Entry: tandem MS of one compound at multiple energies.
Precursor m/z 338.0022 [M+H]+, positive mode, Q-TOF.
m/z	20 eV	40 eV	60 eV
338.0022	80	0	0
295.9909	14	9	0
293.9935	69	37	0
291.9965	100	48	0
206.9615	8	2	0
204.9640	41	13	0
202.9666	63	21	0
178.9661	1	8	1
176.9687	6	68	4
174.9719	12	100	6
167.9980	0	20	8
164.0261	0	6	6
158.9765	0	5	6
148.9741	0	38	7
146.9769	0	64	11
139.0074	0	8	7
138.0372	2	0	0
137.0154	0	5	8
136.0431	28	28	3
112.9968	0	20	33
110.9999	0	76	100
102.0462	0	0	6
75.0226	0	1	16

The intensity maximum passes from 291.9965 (C11H12Cl2NO2S+) at low energy to 110.9999 (C6H4Cl+) at high energy.
Question: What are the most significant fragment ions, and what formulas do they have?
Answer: 291.9965 C11H12Cl2NO2S+, 202.9666 C8H5Cl2O2+, 174.9719 C7H5Cl2O+, 146.9769 C6H5Cl2+, 136.0431 C4H10NO2S+, 110.9999 C6H4Cl+, 75.0226 C6H3+
Question: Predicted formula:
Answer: C12H13Cl2NO4S
Question: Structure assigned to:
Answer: 2-(2,3-dichlorophenyl)-2-(1,1-dioxo-1lambda6-thiomorpholin-4-yl)acetic acid
Question: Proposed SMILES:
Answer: O=C(O)C(c1cccc(Cl)c1Cl)N1CCS(=O)(=O)CC1
